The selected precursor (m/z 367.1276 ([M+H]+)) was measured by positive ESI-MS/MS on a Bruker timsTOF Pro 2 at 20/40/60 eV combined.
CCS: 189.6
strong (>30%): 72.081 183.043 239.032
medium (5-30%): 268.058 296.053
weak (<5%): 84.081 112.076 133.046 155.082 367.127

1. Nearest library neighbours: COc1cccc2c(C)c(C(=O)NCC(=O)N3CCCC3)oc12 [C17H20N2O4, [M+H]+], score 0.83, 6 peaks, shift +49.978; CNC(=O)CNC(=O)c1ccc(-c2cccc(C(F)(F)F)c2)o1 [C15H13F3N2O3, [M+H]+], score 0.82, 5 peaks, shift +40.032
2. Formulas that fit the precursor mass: C16H22F3O4P (-1.2 ppm), C18H17F3N2O3 (+3.3 ppm), C24H18N2S (+3.4 ppm), C21H16F2N2O2 (+6.4 ppm), C14H20F2N2O7 (-9.7 ppm); 120 CHNOPSFCl formulas within 10 ppm
3. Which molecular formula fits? C18H17F3N2O3
4. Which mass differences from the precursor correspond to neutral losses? C4H9N (pyrrolidine) to 296.053
5. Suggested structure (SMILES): O=C(NCC(=O)N1CCCC1)c1ccc(-c2cccc(C(F)(F)F)c2)o1
